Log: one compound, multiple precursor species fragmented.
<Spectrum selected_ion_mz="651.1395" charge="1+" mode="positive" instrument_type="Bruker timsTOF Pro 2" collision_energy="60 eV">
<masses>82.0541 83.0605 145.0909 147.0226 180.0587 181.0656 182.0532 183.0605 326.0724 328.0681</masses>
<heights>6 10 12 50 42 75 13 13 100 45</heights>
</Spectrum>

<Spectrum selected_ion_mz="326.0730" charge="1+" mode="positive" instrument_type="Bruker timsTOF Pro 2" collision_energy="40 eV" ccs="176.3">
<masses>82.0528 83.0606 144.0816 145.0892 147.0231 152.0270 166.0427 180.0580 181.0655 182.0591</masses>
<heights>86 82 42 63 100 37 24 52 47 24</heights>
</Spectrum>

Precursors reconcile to 325.0661 from 651.1395 as [2M+H]+; 325.0657 from 326.0730 as [M+H]+.
Formula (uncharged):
C14H16ClN3O2S
Which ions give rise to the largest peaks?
from the [M+H]+ precursor, 180.0580 C10H11ClN+, 145.0892 C10H11N+, 144.0816 C10H10N+, 83.0606 C4H7N2+, 82.0528 C4H6N2+
Predicted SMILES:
Cn1cc(S(=O)(=O)N2CCCCc3cc(Cl)ccc32)cn1
